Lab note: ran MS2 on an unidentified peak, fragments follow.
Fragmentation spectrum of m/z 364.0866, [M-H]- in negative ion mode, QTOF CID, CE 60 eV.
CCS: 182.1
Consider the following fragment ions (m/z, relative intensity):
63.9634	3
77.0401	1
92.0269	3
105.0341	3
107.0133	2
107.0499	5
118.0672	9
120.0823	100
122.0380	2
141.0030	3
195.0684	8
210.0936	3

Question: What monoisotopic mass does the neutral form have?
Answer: 365.0933
Question: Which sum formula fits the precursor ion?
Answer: C17H18NO6S-
Question: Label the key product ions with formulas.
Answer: 120.0823 C8H10N-, 118.0672 C8H8N-, 107.0499 C7H7O-
Question: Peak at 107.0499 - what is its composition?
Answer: C7H7O-
Question: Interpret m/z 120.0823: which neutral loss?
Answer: C9H8O6S
Question: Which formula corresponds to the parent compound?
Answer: C17H19NO6S
Question: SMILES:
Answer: COc1cc(S(=O)(=O)N(C)c2cccc(C)c2)cc(C(=O)O)c1OC
